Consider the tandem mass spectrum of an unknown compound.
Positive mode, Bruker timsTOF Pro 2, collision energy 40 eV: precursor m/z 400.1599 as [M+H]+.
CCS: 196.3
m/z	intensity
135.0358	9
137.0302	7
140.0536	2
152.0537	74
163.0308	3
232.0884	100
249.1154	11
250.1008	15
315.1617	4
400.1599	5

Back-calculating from [M+H]+, 400.1599 - 1.0073 yields a neutral mass of 399.1526 Da.
Mass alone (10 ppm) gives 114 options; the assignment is C20H22FN5OS, error -0.7 ppm, RDBE 12.
So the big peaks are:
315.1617 C17H20FN4O+, loss of C3H3NS
249.1154 C12H14FN4O+, loss of C8H9NS
232.0884 C12H11FN3O+, loss of C8H12N2S
Fragments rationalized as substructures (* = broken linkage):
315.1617 *C1CCCN(C(=O)c2nc(CCC)n(-c3ccccc3F)n2)C1
249.1154 *N(*)C(=O)c1nc(CCC)n(-c2ccccc2F)n1
232.0884 *C(=O)c1nc(CCC)n(-c2ccccc2F)n1
The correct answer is 1-[1-(2-fluorophenyl)-5-propyl-1H-1,2,4-triazole-3-carbonyl]-3-(1,3-thiazol-2-yl)piperidine, C20H22FN5OS, SMILES CCCc1nc(C(=O)N2CCCC(c3nccs3)C2)nn1-c1ccccc1F.
Chiral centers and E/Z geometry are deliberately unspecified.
